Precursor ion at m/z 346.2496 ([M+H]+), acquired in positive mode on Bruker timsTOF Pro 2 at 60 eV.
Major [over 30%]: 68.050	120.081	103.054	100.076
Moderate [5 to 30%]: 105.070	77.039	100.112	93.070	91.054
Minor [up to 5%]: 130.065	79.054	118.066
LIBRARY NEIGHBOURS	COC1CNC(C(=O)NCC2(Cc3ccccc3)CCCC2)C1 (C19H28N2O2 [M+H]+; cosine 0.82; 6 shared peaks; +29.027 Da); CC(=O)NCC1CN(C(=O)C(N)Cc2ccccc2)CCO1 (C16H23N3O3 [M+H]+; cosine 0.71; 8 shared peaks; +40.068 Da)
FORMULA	C20H31N3O2
FRAGMENTS	120.081 C8H10N+; 105.070 C8H9+; 103.054 C8H7+; 100.112 C6H14N+; 100.076 C5H10NO+; 93.070 C7H9+; 77.039 C6H5+; 68.050 C4H6N+
DIAGNOSTIC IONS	91.054 = benzyl/tropylium; 77.039 = phenyl
GROUPS	amide, methoxy, secondary amine, tertiary amine, benzene ring, piperidine, pyrrolidine
SMILES	COC1CNC(C(=O)NCC(c2ccccc2)N2CCC(C)CC2)C1
